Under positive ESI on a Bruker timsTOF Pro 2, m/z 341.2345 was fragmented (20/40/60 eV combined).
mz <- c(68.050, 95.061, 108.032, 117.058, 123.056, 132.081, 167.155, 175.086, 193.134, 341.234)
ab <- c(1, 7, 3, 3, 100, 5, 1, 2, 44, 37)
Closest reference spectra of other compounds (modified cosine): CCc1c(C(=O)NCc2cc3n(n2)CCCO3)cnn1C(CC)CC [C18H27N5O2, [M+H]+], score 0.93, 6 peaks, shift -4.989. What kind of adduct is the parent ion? [M+H]+. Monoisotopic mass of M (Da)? 340.2263. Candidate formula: C20H28N4O. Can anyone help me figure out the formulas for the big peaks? 193.134 C11H17N2O+; 123.056 C6H7N2O+; 95.061 C5H7N2+. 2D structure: CCc1c(C(=O)NCC2(c3ccccn3)CC2)cnn1C(CC)CC. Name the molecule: 5-ethyl-1-(pentan-3-yl)-N-{[1-(pyridin-2-yl)cyclopropyl]methyl}-1H-pyrazole-4-carboxamide.
